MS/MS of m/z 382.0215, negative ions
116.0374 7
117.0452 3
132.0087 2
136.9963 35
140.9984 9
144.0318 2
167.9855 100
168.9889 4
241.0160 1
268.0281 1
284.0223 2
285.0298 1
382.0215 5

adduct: [M-H]-
formula: C16H9ClF3N3O3
smiles: O=C(Nc1cccc(Cl)c1O)c1ccc(-c2noc(C(F)(F)F)n2)cc1
instrument: Bruker timsTOF Pro 2
collision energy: 40 eV
ccs: 183.4
